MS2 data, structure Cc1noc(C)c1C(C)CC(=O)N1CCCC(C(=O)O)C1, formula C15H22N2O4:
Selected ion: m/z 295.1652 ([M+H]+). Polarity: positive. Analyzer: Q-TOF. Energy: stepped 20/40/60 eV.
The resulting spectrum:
| m/z | INTENSITY | assignment |
| ---: | ---: | ---: |
| 82.065 | 45 | C5H8N+ |
| 84.081 | 48 | C5H10N+ |
| 112.076 | 39 | C6H10NO+ |
| 124.076 | 69 | C7H10NO+ |
| 130.087 | 64 | C6H12NO2+ |
| 166.087 | 8 | C9H12NO2+ |
| 277.156 | 26 | C15H21N2O3+ |
| 295.166 | 100 | C15H23N2O4+ |
Ion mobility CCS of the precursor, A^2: 164.4
